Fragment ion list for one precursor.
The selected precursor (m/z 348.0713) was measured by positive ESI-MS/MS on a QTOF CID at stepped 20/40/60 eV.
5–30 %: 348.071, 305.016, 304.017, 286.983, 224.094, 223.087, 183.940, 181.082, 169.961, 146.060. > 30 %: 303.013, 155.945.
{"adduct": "[M+H]+", "neutral_mass": "347.0633", "fragments": "303.013 C14H12BrN2O+; 155.945 C5H3BrN+; 146.060 C9H8NO+", "neutral_losses": "C2H7N (dimethylamine or ethylamine) to 303.013", "formula": "C16H18BrN3O", "smiles": "Cc1cc(CN(C)C)cc(NC(=O)c2ncccc2Br)c1", "name": "3-bromo-N-{3-[(dimethylamino)methyl]-5-methylphenyl}pyridine-2-carboxamide"}
